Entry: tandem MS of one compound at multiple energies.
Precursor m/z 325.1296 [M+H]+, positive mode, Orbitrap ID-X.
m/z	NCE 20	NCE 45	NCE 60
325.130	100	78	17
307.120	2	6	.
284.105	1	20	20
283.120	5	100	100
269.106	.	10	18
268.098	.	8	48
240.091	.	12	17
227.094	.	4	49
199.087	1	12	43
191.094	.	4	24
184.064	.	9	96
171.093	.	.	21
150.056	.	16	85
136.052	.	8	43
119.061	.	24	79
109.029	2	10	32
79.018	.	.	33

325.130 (C17H17N4O3+) rules the low-energy spectrum, and 283.120 (C15H15N4O2+) rules the high-energy one.
1. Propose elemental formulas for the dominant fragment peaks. 283.120 C15H15N4O2+, 269.106 C14H13N4O2+, 227.094 C12H11N4O+, 191.094 C9H11N4O+, 136.052 C8H8O2+, 109.029 C6H5O2+, 79.018 C5H3O+
2. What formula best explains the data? C17H16N4O3
3. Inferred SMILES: CC(=O)Nc1cc2nn(-c3ccc4c(c3)OCCO4)nc2cc1C
